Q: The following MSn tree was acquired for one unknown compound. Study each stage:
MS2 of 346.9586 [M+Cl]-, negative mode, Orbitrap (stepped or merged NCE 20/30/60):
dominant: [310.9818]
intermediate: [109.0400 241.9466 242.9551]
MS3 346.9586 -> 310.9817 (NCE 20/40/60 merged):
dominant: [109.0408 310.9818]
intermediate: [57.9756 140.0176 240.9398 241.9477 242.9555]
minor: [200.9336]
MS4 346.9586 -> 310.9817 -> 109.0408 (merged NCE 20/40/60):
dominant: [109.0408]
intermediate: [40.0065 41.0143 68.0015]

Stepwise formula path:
C13H10Cl3N2OS- -(ClH)-> C13H9Cl2N2OS-
Identify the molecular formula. C13H10Cl2N2OS. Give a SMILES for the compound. O=C(Nc1nc(-c2ccc(Cl)c(Cl)c2)cs1)C1CC1.
